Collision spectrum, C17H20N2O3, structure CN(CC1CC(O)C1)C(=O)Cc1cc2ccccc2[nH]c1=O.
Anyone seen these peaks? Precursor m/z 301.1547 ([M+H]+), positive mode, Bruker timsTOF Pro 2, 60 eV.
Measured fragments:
97.076 63
103.052 97
103.054 69
104.050 55 C7H6N+
115.053 76
117.047 68
117.058 79 C8H7N+
128.048 79
129.023 60
130.065 999 C9H8N+
132.045 75
158.060 581 C10H8NO+
159.069 73 C10H9NO+
Ion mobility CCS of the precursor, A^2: 172.5
